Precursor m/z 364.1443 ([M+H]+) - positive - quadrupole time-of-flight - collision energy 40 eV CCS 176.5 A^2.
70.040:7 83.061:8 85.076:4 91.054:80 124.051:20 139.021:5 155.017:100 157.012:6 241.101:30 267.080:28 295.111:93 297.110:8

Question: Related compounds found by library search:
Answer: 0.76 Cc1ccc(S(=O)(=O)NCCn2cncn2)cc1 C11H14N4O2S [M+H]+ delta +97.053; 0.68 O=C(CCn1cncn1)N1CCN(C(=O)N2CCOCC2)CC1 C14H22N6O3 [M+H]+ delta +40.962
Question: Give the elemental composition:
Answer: C16H21N5O3S
Question: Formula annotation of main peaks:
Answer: 295.111 C14H19N2O3S+, 267.080 C12H15N2O3S+, 241.101 C11H17N2O2S+, 155.017 C7H7O2S+, 91.054 C7H7+
Question: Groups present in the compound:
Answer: amide; sulfonamide; benzene ring; piperazine
Question: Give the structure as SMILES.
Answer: Cc1ccc(S(=O)(=O)N2CCN(C(=O)CCn3cncn3)CC2)cc1
Question: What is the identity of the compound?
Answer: 1-[4-(4-methylbenzenesulfonyl)piperazin-1-yl]-3-(1H-1,2,4-triazol-1-yl)propan-1-one
